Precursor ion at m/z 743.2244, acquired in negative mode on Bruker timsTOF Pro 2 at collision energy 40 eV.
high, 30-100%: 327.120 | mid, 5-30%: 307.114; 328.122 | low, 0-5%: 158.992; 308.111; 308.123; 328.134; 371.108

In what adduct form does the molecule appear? [2M-H]-. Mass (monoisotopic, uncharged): 372.1155. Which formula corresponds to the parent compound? C16H21FN2O5S. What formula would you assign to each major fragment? 371.108 C16H20FN2O5S-, 158.992 C6H4FO2S-. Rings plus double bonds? 7. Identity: 2-fluoro-4-{[3-(2-methylpropanamido)piperidin-1-yl]sulfonyl}benzoic acid. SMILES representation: CC(C)C(=O)NC1CCCN(S(=O)(=O)c2ccc(C(=O)O)c(F)c2)C1.
